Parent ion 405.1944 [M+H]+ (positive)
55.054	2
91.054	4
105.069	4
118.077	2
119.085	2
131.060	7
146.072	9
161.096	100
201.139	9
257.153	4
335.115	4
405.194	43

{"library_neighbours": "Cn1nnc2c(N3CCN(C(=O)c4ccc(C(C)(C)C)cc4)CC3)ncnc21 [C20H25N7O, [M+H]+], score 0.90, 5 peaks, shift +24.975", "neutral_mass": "404.1882", "formula": "C20H28N4O3S", "precursor_ion": "C20H29N4O3S+", "groups": "amide, sulfonamide, benzene ring, pyrazole", "smiles": "Cn1cc(S(=O)(=O)N2CCCN(C(=O)c3ccc(C(C)(C)C)cc3)CC2)cn1", "instrument": "Orbitrap ID-X", "collision_energy": "merged NCE 20/30/45/60"}
